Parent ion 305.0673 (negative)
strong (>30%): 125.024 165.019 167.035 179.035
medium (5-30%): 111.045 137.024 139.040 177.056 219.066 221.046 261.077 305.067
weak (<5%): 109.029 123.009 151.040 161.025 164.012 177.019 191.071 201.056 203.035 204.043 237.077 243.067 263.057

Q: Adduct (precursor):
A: [M-H]-
Q: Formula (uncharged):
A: C15H14O7
Q: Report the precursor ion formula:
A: C15H13O7-
Q: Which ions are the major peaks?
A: 261.077 C14H13O5-, 219.066 C12H11O4-, 179.035 C9H7O4-, 167.035 C8H7O4-, 165.019 C8H5O4-, 139.040 C7H7O3-, 137.024 C7H5O3-, 125.024 C6H5O3-
Q: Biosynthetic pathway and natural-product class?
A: Shikimates and Phenylpropanoids / Flavonoids
Q: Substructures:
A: phenol; alcohol; benzene ring
Q: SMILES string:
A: Oc1cc(O)c2c(c1)OC(c1cc(O)c(O)c(O)c1)C(O)C2
Q: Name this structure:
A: (+)-Gallocatechin
Q: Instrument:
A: Orbitrap ID-X
Q: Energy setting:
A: NCE 30
